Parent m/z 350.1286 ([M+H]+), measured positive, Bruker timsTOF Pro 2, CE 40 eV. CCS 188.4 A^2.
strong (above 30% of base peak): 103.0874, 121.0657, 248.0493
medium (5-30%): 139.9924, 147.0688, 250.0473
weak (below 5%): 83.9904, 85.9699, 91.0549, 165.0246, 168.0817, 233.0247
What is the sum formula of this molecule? C15H19N5O3S. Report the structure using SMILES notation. CCNC(=O)CNC(=O)Nc1nnc(Cc2cccc(OC)c2)s1.
